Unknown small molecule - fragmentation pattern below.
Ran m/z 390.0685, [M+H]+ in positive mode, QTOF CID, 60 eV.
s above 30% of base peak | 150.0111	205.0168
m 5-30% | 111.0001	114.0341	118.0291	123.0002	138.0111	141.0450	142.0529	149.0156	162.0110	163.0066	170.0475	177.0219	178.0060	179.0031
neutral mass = 389.0601
precursor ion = C18H17ClN3O3S+
fragments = 205.0168 C10H6ClN2O+; 177.0219 C9H6ClN2+; 141.0450 C9H5N2+; 114.0341 C8H4N+; 111.0001 C6H4Cl+
formula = C18H16ClN3O3S
rdbe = 12
groups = amide; benzene ring; pyrazole; aryl chloride
smiles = c1(Cl)ccccc1-n1cc(C(=O)Nc2cccc(S(C)(=O)=O)c2C)cn1
